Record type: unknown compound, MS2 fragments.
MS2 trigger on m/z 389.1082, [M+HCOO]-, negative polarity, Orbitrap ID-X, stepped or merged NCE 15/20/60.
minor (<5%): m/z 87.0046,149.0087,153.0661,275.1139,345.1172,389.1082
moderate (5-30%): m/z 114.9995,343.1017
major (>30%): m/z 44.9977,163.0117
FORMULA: C14H15F3N4O3
SMILES: Cc1noc(C)c1CC(=O)NCCn1nc(C(F)(F)F)ccc1=O
